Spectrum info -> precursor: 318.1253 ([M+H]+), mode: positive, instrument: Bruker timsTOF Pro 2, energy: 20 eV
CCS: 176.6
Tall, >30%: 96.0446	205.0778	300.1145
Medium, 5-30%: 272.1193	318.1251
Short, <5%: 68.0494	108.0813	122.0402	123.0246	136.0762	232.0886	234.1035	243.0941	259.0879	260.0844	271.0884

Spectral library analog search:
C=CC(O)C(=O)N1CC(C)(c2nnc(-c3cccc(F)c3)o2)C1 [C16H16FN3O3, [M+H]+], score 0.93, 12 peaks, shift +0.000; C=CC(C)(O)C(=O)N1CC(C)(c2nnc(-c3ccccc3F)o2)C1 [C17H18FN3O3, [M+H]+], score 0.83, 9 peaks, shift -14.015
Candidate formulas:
C16H16FN3O3 (+1.4 ppm), C8H20FN5O5S (+3.5 ppm), C16H16F5N (-7.1 ppm), C10H21ClFN3O5 (+8.3 ppm), C13H20FN3O3S (-9.2 ppm); 51 CHNOPSFCl formulas within 10 ppm
Give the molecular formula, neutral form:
C16H16FN3O3
Functional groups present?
amide; alcohol; benzene ring; aryl fluoride
SMILES:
C=CC(O)C(=O)N1CC(C)(c2nnc(-c3ccccc3F)o2)C1
